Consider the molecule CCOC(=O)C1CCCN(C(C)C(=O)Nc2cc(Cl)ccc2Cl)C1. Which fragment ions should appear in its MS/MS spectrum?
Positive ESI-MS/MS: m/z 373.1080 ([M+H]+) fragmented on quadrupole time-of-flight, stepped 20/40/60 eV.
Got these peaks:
373.1081 402 C17H23Cl2N2O3+
184.1341 999 C10H18NO2+
156.1024 488 C8H14NO2+
138.0920 56 C8H12NO+
110.0972 125 C7H12N+
